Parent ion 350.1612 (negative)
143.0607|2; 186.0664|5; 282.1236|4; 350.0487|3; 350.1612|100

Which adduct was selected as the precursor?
[M-H]-
Which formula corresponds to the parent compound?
C19H21N5O2
Sum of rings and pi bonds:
12
Which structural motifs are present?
amide, alcohol, benzene ring, pyrazole
Assigned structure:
O=C(NC1CC(Cn2cccn2)CC1O)c1cccc(-c2ccn[nH]2)c1
Instrument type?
Orbitrap ID-X
Collision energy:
20% (normalized)
